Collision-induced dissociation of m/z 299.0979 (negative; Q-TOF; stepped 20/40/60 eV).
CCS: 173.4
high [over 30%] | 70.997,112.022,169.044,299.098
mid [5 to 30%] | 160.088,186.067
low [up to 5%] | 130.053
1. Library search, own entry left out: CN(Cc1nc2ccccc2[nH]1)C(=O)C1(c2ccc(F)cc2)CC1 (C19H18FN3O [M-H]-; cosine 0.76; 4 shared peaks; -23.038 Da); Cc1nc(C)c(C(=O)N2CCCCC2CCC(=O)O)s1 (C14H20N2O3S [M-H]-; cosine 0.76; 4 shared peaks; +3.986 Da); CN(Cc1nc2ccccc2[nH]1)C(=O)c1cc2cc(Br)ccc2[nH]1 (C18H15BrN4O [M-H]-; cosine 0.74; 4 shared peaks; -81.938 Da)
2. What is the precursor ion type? [M-H]-
3. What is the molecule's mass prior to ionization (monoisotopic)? 300.1045
4. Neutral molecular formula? C15H16N4OS
5. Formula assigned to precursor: C15H15N4OS-
6. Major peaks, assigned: 169.044 C7H9N2OS-, 160.088 C9H10N3-, 112.022 C5H6NS-
7. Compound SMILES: Cc1nc(C)c(C(=O)N(C)Cc2nc3ccccc3[nH]2)s1
